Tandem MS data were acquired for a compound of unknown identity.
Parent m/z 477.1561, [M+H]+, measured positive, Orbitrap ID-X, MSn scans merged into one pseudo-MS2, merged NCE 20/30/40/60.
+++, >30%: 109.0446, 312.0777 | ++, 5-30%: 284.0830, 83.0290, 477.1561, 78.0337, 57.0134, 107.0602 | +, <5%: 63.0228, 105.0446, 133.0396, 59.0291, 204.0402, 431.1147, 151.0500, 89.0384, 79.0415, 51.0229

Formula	C25H21FN4O5
Smiles	c1ccnc2c(=O)n(Cc3ccc(F)cc3)c(=O)n(CC(=O)Nc3ccccc3C(=O)OCC)c12
